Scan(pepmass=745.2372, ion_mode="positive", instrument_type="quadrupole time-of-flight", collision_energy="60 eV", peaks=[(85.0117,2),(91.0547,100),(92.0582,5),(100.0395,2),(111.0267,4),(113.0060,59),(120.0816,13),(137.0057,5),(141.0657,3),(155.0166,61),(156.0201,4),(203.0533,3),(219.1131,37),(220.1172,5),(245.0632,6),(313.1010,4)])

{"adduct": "[2M+H]+", "formula": "C19H20N2O4S", "diagnostic_ions": "91.0547 = benzyl/tropylium", "smiles": "O=C(O)CC(NC(=O)C1CC(=O)N(Cc2ccccc2)C1)c1cccs1"}
